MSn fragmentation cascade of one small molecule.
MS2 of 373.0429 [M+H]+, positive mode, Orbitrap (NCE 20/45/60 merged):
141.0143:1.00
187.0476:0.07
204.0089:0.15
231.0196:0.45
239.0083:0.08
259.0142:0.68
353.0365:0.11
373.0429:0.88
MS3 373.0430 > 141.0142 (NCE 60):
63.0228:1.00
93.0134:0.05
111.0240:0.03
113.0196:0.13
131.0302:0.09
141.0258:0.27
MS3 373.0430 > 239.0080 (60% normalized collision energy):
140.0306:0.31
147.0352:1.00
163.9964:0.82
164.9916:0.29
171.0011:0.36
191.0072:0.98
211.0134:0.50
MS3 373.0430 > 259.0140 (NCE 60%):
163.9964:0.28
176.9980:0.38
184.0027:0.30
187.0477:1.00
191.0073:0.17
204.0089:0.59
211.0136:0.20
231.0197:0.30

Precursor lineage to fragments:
C16H10F5N2OS+ -(C9H7F3N2S)-> C7H3F2O+
C16H10F5N2OS+ -(C6H5F3)-> C10H5F2N2OS+
C16H10F5N2OS+ -(C3H5F3O)-> C13H5F2N2S+
Q: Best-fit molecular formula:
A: C16H9F5N2OS
Q: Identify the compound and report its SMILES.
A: Cc1cc(C(F)(F)F)nc2sc(C(=O)c3ccc(F)cc3F)c(N)c12
